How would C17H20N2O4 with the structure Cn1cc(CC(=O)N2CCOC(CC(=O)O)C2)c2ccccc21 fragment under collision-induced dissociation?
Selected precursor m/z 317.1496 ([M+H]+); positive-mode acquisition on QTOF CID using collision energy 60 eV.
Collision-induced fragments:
strong (>30%): 144.082 [C10H10N+]
medium (5-30%): 143.074 [C10H9N+] 128.051 [C9H6N+] 115.055 [C9H7+] 103.055 77.040 [C6H5+]
weak (<5%): 127.055 [C10H7+] 117.071 117.058 [C8H7N+] 91.055
